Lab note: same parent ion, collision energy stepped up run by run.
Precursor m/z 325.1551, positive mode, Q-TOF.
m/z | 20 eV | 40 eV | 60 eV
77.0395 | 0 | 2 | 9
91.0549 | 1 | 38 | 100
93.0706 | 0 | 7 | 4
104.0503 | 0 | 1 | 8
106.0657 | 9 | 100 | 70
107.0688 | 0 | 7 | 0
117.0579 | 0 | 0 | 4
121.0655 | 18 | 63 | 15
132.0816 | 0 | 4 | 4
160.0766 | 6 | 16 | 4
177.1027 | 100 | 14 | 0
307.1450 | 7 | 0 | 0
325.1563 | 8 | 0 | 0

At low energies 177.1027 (C10H13N2O+) dominates the spectrum; 91.0549 (C7H7+) does so at high energies.
Question: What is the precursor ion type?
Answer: [M+H]+
Question: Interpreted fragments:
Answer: 177.1027 C10H13N2O+; 160.0766 C10H10NO+; 121.0655 C8H9O+; 106.0657 C7H8N+; 91.0549 C7H7+
Question: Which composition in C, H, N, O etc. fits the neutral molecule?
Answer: C19H20N2O3
Question: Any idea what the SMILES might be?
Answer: O=C1C(NC(=O)Cc2ccccc2OC)CCN1c1ccccc1
